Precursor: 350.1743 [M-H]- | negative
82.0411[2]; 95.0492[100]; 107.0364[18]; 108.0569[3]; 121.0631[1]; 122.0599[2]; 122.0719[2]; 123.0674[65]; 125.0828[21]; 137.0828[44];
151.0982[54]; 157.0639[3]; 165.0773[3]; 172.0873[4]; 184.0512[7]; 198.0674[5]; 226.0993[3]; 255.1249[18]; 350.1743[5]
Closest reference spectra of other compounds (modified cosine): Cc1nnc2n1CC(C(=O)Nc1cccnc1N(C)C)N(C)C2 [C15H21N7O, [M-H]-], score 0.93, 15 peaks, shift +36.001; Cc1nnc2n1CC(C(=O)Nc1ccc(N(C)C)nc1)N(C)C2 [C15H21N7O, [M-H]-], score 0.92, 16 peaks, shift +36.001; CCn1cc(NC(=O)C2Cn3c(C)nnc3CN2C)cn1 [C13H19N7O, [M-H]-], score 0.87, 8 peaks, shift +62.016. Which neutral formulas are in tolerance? C18H21N7O (+2.3 ppm), C14H29N3O5S (-3.5 ppm), C17H31ClFNOS (+4.8 ppm), C16H31Cl2N3O (-8.1 ppm); 39 CHNOPSFCl formulas within 10 ppm. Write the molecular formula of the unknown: C18H21N7O. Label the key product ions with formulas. 255.1249 C14H15N4O-; 198.0674 C11H8N3O-; 184.0512 C10H6N3O-; 151.0982 C7H11N4-; 137.0828 C6H9N4-; 125.0828 C5H9N4-; 123.0674 C5H7N4-; 107.0364 C4H3N4-. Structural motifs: amide; tertiary amine; benzene ring; pyrazole. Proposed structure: c1(C)nnc2n1CC(C(=O)Nc1cn(C)nc1-c1ccccc1)N(C)C2. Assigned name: 3,7-dimethyl-N-(1-methyl-3-phenyl-1H-pyrazol-4-yl)-5H,6H,7H,8H-[1,2,4]triazolo[4,3-a]pyrazine-6-carboxamide. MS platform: Bruker timsTOF Pro 2. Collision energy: 40 eV. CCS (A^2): 190.2.
